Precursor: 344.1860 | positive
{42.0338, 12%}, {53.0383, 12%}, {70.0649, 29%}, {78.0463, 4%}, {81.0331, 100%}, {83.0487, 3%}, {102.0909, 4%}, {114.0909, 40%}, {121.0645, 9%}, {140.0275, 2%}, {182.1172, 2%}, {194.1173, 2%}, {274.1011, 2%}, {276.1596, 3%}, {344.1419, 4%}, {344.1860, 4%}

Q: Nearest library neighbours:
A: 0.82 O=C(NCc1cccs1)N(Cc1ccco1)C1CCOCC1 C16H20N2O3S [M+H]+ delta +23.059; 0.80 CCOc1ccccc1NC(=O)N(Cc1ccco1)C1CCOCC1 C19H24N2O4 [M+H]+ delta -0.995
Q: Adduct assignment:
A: [M+H]+
Q: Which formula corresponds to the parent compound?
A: C20H25NO4
Q: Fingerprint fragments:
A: 121.0645 = methoxybenzyl
Q: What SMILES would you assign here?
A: COc1ccc(CCC(=O)N(Cc2ccco2)C2CCOCC2)cc1
Q: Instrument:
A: Orbitrap ID-X, MSn scans merged into one pseudo-MS2
Q: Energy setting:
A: stepped or merged NCE 20/30/40/60
